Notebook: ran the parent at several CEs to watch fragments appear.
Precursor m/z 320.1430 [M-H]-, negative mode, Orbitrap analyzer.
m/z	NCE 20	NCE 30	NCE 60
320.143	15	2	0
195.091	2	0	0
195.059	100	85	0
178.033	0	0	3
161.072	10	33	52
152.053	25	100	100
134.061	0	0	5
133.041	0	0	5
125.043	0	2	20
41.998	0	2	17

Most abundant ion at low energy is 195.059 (C9H11N2OS-); at high energy it is 152.053 (C8H10NS-).
fragments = 195.059 C9H11N2OS-, 152.053 C8H10NS-, 41.998 CNO-
formula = C16H23N3O2S
smiles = NC(=O)c1c(NC(=O)NC2CCCCC2)sc2c1CCCC2
